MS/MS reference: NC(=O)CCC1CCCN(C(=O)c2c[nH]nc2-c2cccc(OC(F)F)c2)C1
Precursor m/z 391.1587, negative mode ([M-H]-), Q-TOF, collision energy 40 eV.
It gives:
mass/charge intensity assignment
186.037 17
209.053 25 C10H7F2N2O-
324.133 26
324.142 19
341.164 100 C18H21N4O3-
345.162 37
374.127 8
